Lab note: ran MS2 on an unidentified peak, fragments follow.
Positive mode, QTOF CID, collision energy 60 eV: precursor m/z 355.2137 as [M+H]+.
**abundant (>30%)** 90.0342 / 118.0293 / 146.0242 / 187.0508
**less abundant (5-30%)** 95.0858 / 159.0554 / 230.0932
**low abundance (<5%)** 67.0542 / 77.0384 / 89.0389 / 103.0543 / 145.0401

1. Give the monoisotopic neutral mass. 354.2056
2. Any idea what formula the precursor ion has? C20H27N4O2+
3. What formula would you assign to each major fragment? 230.0932 C12H12N3O2+, 187.0508 C10H7N2O2+, 159.0554 C9H7N2O+, 118.0293 C7H4NO+, 95.0858 C7H11+, 90.0342 C6H4N+
4. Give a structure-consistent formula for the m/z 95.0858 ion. C7H11+
5. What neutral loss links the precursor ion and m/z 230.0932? C8H15N
6. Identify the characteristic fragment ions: 77.0384 = phenyl
7. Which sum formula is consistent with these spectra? C20H26N4O2
8. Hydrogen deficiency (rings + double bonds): 10
9. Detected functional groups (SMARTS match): amide, tertiary amine, benzene ring, piperazine
10. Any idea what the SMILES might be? Cc1nnc(-c2ccc(C(=O)N3CCN(C)CC34CCCCC4)cc2)o1
